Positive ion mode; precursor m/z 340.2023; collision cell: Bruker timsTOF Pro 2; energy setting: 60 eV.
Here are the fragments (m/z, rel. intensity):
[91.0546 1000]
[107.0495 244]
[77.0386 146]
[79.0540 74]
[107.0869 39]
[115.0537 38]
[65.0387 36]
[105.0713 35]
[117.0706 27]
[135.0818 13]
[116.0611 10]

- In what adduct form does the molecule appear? [M+H]+
- Molecular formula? C20H25N3O2
- Compound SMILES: CCOc1ccccc1CNCC1CC(=O)N(C)C1c1ccncc1
- Common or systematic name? (4S,5R)-4-({[(2-ethoxyphenyl)methyl]amino}methyl)-1-methyl-5-(pyridin-4-yl)pyrrolidin-2-one
